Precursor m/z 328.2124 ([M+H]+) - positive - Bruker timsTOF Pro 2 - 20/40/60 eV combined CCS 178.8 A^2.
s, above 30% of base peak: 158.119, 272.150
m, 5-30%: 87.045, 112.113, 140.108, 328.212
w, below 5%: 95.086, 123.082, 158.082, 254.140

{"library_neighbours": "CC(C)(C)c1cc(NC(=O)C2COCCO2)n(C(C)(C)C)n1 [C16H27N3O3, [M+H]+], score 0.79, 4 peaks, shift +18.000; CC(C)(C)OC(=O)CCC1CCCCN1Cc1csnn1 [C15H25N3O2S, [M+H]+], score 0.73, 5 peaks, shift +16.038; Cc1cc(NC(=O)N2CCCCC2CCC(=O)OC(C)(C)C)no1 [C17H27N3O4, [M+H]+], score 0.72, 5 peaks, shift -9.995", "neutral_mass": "327.2046", "formula": "C17H29NO5", "fragments": "272.150 C13H22NO5+; 254.140 C13H20NO4+; 158.119 C8H16NO2+; 140.108 C8H14NO+; 112.113 C7H14N+; 87.045 C4H7O2+", "neutral_losses": "C4H8 (butene) to 272.150", "smiles": "CC1CCC(C(=O)OC(C)(C)C)C(C)N1C(=O)C1COCCO1"}
